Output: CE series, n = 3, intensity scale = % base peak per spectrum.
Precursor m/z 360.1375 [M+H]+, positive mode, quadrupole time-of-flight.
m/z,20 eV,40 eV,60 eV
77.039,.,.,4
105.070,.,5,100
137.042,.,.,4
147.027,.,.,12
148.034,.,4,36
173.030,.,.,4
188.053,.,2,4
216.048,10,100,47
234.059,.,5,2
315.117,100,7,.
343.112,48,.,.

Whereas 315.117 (C17H19N2O2S+) is the most intense fragment under gentle conditions, 105.070 (C8H9+) prevails under harsh ones.
Formula: C18H21N3O3S
Smiles: Cc1ccc(Cc2nc(C(=O)N3CCOC(C)C3C(N)=O)cs2)cc1
